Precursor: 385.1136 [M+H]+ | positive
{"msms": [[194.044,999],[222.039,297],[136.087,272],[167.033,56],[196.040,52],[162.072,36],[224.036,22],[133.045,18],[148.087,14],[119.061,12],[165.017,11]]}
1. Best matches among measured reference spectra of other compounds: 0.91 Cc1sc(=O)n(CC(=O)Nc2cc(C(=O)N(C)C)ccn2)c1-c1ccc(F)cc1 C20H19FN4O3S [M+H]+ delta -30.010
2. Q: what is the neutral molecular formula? C19H17FN4O2S
3. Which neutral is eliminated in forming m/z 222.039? C8H9N3O
4. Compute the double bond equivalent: 13
5. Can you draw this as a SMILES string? Cc1sc(=O)n(CC(=O)Nc2ccc(C3CC3)nn2)c1-c1ccc(F)cc1
6. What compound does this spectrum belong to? N-(6-cyclopropylpyridazin-3-yl)-2-[4-(4-fluorophenyl)-5-methyl-2-oxo-2,3-dihydro-1,3-thiazol-3-yl]acetamide
7. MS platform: Bruker timsTOF Pro 2
8. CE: 40 eV
9. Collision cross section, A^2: 193.4
